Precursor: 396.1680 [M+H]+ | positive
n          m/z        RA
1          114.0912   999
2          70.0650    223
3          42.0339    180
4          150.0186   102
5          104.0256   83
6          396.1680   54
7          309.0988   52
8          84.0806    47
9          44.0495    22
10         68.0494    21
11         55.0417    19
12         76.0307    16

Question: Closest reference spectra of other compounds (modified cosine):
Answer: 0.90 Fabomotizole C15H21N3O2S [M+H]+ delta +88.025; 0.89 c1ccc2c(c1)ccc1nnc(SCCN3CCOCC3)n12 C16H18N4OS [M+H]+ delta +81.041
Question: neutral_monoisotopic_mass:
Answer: 395.1594
Question: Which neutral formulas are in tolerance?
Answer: C21H17N9 (+0.1 ppm), C20H21N5O4 (+3.5 ppm), C16H26FNO9 (+4.0 ppm); 48 CHNOPSFCl formulas within 5 ppm
Question: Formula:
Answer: C20H21N5O4
Question: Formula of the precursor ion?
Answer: C20H22N5O4+
Question: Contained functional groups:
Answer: amide, tertiary amine, nitro, benzene ring, morpholine, imidazole
Question: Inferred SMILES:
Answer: O=C(Nc1nc2ccccc2n1CCN1CCOCC1)c1cccc([N+](=O)[O-])c1
Question: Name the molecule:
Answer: IRAK-1-4 Inhibitor I
Question: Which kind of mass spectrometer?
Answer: Orbitrap ID-X, MSn scans merged into one pseudo-MS2
Question: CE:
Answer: stepped or merged NCE 20/30/40/60
